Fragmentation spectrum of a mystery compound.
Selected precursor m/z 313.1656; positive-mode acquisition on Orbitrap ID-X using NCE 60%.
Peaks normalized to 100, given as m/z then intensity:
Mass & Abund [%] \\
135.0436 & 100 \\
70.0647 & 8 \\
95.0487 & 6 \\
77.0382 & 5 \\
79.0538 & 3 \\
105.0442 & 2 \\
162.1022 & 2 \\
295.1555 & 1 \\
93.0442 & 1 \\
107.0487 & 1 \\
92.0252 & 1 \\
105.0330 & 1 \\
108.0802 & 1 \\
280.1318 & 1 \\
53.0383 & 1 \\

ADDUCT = [M+H]+
FORMULA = C17H20N4O2
SMILES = COc1ccccc1C(=O)NCc1nccc(N2CCCC2)n1
